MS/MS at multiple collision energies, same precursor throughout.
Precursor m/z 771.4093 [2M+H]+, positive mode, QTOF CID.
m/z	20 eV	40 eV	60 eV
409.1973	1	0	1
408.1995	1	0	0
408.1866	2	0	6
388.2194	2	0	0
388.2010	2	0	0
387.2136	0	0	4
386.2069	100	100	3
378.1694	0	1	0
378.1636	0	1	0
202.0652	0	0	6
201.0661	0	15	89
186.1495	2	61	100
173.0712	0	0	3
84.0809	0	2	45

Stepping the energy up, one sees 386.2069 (C21H28N3O4+) lose its lead to 186.1495 (C10H20NO2+).
Which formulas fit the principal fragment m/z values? 386.2069 C21H28N3O4+; 201.0661 C11H9N2O2+; 186.1495 C10H20NO2+; 84.0809 C5H10N+. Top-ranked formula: C21H27N3O4. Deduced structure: C1CN(C(=O)CCc2nc3ccccc3c(=O)[nH]2)CCC1OCC1CCCO1. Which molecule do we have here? 2-(3-oxo-3-{4-[(oxolan-2-yl)methoxy]piperidin-1-yl}propyl)-3,4-dihydroquinazolin-4-one.
